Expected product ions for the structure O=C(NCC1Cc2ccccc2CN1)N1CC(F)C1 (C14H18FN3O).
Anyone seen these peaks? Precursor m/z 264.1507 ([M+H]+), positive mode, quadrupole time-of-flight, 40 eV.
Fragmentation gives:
{"mz": [77.039,79.055,85.040,91.055,102.035,103.055,105.071,115.055,117.071,127.055,128.063,129.071,130.069,131.074,143.074,144.082,146.098,189.104],
 "I": [2,3,51,10,4,4,100,6,46,3,7,30,5,5,10,33,40,29]}
CCS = 161.4
